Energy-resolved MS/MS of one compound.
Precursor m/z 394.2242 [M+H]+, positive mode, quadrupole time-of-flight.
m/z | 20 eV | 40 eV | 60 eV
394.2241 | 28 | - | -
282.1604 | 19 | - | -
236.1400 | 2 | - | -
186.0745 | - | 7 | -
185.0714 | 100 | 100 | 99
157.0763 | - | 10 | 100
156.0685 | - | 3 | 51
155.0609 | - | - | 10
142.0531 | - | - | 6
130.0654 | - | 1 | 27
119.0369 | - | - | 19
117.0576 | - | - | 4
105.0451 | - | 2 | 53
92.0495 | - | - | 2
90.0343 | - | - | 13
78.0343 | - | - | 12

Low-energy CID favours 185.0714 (C11H9N2O+), whereas high-energy CID favours 157.0763 (C10H9N2+).
Question: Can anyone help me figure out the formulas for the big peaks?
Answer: 282.1604 C17H20N3O+; 185.0714 C11H9N2O+; 157.0763 C10H9N2+; 156.0685 C10H8N2+; 105.0451 C6H5N2+; 78.0343 C5H4N+
Question: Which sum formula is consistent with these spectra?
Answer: C22H27N5O2
Question: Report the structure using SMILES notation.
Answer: CC(C)c1nc(C2CCCCCN2C(=O)c2nc(C3CC3)n3ccccc23)no1
